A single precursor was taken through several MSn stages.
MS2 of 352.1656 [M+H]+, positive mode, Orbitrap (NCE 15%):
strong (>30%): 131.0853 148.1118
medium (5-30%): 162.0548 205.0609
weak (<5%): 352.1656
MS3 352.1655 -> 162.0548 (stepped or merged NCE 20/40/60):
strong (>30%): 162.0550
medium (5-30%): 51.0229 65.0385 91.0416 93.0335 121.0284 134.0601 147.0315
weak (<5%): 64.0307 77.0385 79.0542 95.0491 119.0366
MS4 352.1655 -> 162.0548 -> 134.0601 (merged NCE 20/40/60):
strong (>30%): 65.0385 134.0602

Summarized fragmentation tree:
C20H22N3O3+ -(C11H14N2O)-> C9H8NO2+ -(CO)-> C8H8NO+
Suggest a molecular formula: C20H21N3O3
Putative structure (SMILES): Cn1c(=O)oc2ccc(CNC(=O)NCC3CC3c3ccccc3)cc21
